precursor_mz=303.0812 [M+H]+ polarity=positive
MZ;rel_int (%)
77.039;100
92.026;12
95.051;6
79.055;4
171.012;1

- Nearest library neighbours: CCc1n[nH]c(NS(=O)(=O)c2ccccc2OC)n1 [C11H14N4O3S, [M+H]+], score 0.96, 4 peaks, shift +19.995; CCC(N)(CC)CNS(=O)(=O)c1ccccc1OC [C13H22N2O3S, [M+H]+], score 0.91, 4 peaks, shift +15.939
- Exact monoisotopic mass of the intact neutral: 302.0737
- Elemental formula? C12H15FN2O4S
- Peak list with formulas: 79.055 C6H7+
- Report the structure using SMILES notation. COc1ccccc1S(=O)(=O)N1CC(F)CC1C(N)=O
- Instrument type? Bruker timsTOF Pro 2
- CE: 60 eV
- Collision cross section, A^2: 157.5
